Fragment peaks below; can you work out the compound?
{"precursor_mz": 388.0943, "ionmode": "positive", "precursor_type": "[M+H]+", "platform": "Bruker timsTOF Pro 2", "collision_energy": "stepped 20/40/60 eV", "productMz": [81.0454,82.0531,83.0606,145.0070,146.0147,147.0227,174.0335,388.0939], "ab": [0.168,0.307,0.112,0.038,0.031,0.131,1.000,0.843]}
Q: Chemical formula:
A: C16H16F3N3O3S
Q: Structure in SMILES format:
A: Cn1nccc1S(=O)(=O)N1CC=C(c2cccc(OC(F)(F)F)c2)CC1
